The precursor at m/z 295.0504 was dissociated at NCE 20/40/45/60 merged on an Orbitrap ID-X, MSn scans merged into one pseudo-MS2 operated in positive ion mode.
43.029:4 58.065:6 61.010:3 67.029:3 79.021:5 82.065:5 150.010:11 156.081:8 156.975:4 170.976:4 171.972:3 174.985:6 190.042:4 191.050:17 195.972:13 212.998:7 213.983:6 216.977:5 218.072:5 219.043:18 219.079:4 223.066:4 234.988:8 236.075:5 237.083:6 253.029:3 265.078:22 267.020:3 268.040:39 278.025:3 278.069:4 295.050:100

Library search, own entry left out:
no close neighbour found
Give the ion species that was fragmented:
[M+H]+
What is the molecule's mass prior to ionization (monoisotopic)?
294.0439
Formulas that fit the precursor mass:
C13H11ClF4O (-1.1 ppm), C14H9F3N2S (-2.5 ppm), C13H12Cl2N4 (-2.6 ppm), C8H9ClF2N6O2 (-4.2 ppm); 37 CHNOPSFCl formulas within 5 ppm
Write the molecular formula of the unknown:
C13H12Cl2N4
Fragmentation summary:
278.025 C13H10Cl2N3+, 267.020 C11H9Cl2N4+, 219.043 C10H8ClN4+, 58.065 C3H8N+
Which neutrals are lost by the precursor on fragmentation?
H3N (ammonia) to 278.025, C2H4 (ethylene) to 267.020
What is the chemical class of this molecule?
Pyrimidines and pyrimidine derivatives
Molecular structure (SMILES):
Nc1nc(NC2CC2)cc(-c2cccc(Cl)c2Cl)n1
